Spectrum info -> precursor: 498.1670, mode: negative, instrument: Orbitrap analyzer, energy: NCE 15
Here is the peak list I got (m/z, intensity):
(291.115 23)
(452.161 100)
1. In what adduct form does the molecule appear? [M+HCOO]-
2. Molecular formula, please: C27H23N3O4
3. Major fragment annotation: 452.161 C27H22N3O4-, 291.115 C18H15N2O2-
4. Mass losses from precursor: CH2O2 (formic acid from the adduct) to 452.161
5. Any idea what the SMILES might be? Cc1ccccc1NC(=O)C1CCc2ccccc2N1C(=O)c1ccc2c(c1)C(=O)N(C)C2=O
